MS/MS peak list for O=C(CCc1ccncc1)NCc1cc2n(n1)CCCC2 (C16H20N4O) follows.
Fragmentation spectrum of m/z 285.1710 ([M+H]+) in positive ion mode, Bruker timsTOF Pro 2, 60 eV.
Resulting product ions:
dominant, over 30%: 106.066 [C7H8N+], 135.092 [C8H11N2+]
intermediate, 5 to 30%: 77.040 [C6H5+], 79.055, 91.055 [C7H7+], 107.063 [C6H7N2+]
minor, up to 5%: 80.051 [C5H6N+], 94.053 [C5H6N2+]
Ion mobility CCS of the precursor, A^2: 161.1
